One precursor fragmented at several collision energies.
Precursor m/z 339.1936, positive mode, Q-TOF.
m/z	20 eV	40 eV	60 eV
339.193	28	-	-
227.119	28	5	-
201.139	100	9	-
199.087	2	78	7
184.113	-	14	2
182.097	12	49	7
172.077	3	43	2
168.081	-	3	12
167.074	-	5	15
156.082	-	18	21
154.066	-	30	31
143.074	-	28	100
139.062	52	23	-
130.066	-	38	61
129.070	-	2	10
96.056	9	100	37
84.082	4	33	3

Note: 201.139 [C13H17N2+] is the top peak at low CE, replaced by 143.074 [C10H9N+] once the energy is high.
adduct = [M+H]+
fragments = 227.119 C14H15N2O+; 201.139 C13H17N2+; 199.087 C12H11N2O+; 184.113 C13H14N+; 182.097 C13H12N+; 168.081 C12H10N+; 167.074 C12H9N+; 156.082 C11H10N+
formula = C18H22N6O
smiles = Cn1cnc(CNC(=O)N2CCC(c3c[nH]c4ccccc34)CC2)n1
